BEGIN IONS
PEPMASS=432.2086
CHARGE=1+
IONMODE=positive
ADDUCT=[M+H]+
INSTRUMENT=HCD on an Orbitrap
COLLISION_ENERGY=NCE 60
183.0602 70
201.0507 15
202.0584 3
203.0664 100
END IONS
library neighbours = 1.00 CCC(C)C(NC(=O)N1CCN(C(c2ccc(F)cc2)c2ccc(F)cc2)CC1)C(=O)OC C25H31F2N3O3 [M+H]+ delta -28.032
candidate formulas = C18H28ClF2N7O (+0.3 ppm), C17H29N5O8 (-0.7 ppm), C23H27F2N3O3 (-1.7 ppm), C19H36Cl2FNO4 (+1.8 ppm), C19H39Cl2NO3S (-3.4 ppm); 66 CHNOPSFCl formulas within 5 ppm
formula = C23H27F2N3O3
fragments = 203.0664 C13H9F2+, 201.0507 C13H7F2+, 183.0602 C13H8F+
smiles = CC(C)C(NC(=O)N1CCN(C(c2ccc(F)cc2)c2ccc(F)cc2)CC1)C(=O)O
